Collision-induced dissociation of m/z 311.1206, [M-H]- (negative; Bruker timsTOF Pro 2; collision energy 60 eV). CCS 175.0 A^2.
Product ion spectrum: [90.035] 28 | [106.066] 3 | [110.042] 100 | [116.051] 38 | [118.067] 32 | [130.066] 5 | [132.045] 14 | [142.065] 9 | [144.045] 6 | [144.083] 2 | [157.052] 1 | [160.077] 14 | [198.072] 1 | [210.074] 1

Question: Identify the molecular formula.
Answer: C18H17FN2O2
Question: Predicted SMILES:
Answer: O=C(CN1C(=O)CCCc2ccccc21)Nc1cccc(F)c1
